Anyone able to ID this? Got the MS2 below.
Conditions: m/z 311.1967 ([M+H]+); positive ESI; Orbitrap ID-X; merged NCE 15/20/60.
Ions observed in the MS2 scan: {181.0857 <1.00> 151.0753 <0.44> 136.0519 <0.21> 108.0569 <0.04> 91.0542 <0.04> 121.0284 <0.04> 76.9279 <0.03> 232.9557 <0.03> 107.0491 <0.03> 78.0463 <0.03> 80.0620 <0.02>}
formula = C16H26N2O4
groups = methoxy, secondary amine, tertiary amine, benzene ring, morpholine
name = 2-(morpholin-4-yl)-N-(2,4,5-trimethoxybenzyl)ethanamine
smiles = C1CN(CCNCc2cc(OC)c(OC)cc2OC)CCO1
